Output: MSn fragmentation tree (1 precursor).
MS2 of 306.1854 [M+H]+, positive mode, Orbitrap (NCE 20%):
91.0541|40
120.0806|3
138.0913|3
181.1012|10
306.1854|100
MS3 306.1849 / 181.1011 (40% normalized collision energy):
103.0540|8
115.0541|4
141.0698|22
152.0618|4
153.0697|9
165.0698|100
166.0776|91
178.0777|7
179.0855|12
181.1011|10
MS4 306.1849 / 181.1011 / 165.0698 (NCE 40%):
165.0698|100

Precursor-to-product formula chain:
C21H24NO+, minus C7H11NO gives C14H13+, minus CH4 gives C13H9+
Question: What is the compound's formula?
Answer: C21H23NO
Question: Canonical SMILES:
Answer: O=C(C1CC=CCC1)N(Cc1ccccc1)Cc1ccccc1
